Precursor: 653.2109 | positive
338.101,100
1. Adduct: [2M+Na]+
2. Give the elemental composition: C17H17NO5
3. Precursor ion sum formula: C34H34N2NaO10+
4. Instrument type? Bruker timsTOF Pro 2
5. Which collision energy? 40 eV
6. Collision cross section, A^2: 243.2
